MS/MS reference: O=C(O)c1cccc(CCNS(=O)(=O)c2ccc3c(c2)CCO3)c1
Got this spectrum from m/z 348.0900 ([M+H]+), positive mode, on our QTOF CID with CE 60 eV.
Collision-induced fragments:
S [> 30 %] | 90.047,91.055,119.050,135.045,153.072
M [5–30 %] | 77.039,107.048,117.033,118.063,131.048,145.039,152.060,183.014,183.079,191.086
